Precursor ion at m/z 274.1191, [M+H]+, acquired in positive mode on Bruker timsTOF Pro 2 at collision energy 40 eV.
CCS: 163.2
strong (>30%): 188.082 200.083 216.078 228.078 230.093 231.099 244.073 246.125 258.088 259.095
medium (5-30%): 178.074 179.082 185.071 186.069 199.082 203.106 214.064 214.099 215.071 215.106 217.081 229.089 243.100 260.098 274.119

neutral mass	273.1113
formula	C14H15N3O3
name	2-[3-(2,4-dimethoxyphenyl)-1,2,4-oxadiazol-5-yl]-2-methylpropanenitrile
smiles	COc1ccc(-c2noc(C(C)(C)C#N)n2)c(OC)c1
